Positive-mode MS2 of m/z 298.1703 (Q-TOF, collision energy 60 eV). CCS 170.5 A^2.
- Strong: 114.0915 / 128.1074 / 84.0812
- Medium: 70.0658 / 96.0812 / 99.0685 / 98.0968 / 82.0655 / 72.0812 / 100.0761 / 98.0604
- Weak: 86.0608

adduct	[M+H]+
formula	C13H23N5OS
diagnostic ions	100.0761 = methylene-morpholinium
rdbe	5
smiles	n1nc(SCCN2CCOC(C)C2)n(C2CCCC2)n1
